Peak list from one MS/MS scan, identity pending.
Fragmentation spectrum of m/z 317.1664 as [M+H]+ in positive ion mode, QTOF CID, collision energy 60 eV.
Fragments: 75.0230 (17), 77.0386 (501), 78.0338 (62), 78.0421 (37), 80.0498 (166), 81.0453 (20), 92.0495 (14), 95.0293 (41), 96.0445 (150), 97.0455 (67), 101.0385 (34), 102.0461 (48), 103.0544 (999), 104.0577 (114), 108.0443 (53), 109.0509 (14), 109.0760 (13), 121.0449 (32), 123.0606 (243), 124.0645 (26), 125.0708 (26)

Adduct [M+H]+ -> M = 317.1664 - 1.0073 = 316.1591 Da
Formula: C18H21FN2O2, +1.3 ppm, RDBE 9 (one of 34 candidates at 10 ppm).
The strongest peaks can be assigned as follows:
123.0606 C8H8F+, loss of C10H14N2O2
108.0443 C6H6NO+, loss of C12H16FNO
103.0544 C8H7+, loss of C10H15FN2O2
96.0445 C5H6NO+, loss of C13H16FNO
80.0498 C5H6N+, loss of C13H16FNO2
78.0338 C5H4N+, loss of C13H18FNO2
77.0386 C6H5+, loss of C12H17FN2O2; phenyl
Fragmentation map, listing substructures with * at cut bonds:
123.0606 *C(C)c1cccc(F)c1
108.0443 *Cc1ccnc(O*)c1
103.0544 *c1cccc(C(*)C)c1
96.0445 *Oc1cc(*)ccn1
Result: [1-(3-fluorophenyl)ethyl]({[2-(oxolan-3-yloxy)pyridin-4-yl]methyl})amine | C18H21FN2O2 | CC(NCc1ccnc(OC2CCOC2)c1)c1cccc(F)c1
